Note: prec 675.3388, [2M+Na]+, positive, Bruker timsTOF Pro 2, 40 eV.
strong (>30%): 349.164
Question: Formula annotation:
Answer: C18H22N4O2
Question: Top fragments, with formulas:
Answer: 349.164 C18H22N4NaO2+
